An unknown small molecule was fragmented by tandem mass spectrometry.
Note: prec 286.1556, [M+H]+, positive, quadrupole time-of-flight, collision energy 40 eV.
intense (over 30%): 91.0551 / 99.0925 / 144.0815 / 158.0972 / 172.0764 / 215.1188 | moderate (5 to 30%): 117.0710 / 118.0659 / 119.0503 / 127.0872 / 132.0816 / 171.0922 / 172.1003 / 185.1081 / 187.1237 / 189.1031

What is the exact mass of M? 285.1477. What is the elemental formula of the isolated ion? C16H20N3O2+. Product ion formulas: 215.1188 C13H15N2O+, 187.1237 C12H15N2+, 172.1003 C11H12N2+, 172.0764 C11H10NO+, 144.0815 C10H10N+, 132.0816 C9H10N+, 99.0925 C5H11N2+, 91.0551 C7H7+. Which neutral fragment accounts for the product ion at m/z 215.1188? C3H5NO. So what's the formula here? C16H19N3O2. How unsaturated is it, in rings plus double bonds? 9. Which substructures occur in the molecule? lactam; tertiary amine; benzene ring; piperazine. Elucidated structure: Cc1ccc(-c2cc(CN3CCNC(=O)C3C)on2)cc1. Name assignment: 3-methyl-4-{[3-(4-methylphenyl)-1,2-oxazol-5-yl]methyl}piperazin-2-one.
